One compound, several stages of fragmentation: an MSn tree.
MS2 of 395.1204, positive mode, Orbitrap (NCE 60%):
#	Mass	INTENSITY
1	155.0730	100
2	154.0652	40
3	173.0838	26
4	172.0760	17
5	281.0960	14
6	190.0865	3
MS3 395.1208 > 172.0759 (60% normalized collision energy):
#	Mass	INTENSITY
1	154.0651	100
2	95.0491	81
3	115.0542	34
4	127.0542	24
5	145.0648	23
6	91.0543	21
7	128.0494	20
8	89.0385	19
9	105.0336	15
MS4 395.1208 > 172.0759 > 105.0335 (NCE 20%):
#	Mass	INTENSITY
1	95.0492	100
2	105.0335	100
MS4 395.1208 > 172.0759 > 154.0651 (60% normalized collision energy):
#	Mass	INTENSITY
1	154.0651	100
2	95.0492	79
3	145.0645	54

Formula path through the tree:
C17H23N4O3S2+ -(C6H13N3O2S2)-> C11H10NO+ -(H2O)-> C11H8N+
1. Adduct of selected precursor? [M+H]+
2. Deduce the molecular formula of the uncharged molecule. C17H22N4O3S2
3. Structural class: Organoheterocyclic compounds > Pyrrolidines > Phenylpyrrolidines
4. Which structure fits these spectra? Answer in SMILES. Cc1cnc(NC(=O)c2cc(S(=O)(=O)N(C)C)ccc2N2CCCC2)s1
